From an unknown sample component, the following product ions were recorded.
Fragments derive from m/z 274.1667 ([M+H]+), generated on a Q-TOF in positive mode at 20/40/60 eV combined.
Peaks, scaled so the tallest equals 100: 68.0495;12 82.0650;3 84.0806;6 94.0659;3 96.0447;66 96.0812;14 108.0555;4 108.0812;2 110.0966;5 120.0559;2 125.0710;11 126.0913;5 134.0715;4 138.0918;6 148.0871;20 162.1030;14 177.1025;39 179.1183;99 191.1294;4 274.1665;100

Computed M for [M+H]+: 274.1667 - 1.0073 = 273.1594
10 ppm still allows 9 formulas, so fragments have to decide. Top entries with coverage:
C14H19N5O +1.7 ppm, 100%
C11H20FN5O2 -2.5 ppm, 74%
C12H24N3O2P -4.4 ppm, 75%
C13H24ClN3O -5.0 ppm, 43%
Fragments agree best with C14H19N5O, which has 8 rings plus double bonds and a +1.7 ppm error.
Fragment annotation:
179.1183 C10H15N2O+, loss of C4H5N3
177.1025 C10H13N2O+, loss of C4H7N3
162.1030 C9H12N3+, loss of C5H8N2O
148.0871 C8H10N3+, loss of C6H10N2O
138.0918 C8H12NO+, loss of C6H8N4
125.0710 C6H9N2O+, loss of C8H11N3
96.0812 C6H10N+, loss of C8H10N4O
96.0447 C5H6NO+, loss of C9H14N4
68.0495 C4H6N+, loss of C10H14N4O
Thus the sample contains N-{1-[(3-methyl-1,2-oxazol-5-yl)methyl]piperidin-4-yl}pyridazin-3-amine (C14H19N5O), drawn as Cc1cc(CN2CCC(Nc3cccnn3)CC2)on1.
